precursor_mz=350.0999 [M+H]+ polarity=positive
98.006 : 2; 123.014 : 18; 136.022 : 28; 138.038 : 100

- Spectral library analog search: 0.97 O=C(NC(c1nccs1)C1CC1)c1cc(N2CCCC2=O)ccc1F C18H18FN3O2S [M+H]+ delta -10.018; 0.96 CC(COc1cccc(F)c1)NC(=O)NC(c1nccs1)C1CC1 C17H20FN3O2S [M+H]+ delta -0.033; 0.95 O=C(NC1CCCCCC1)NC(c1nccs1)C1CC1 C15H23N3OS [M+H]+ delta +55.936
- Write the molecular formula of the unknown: C16H19N3O2S2
- What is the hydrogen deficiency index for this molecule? 9
- Structural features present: urea, benzene ring, thiazole
- Assigned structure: c1cc(CNC(=O)NC(c2nccs2)C2CC2)ccc1S(C)=O
- Instrument: Bruker timsTOF Pro 2
- Which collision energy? 40 eV
- CCS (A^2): 175.1
